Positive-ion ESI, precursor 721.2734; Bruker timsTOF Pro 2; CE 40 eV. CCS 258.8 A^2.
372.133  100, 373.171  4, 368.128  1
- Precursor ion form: [2M+Na]+
- Calculate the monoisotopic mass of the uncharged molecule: 349.1426
- Formula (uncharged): C20H19N3O3
- Calc. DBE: 13
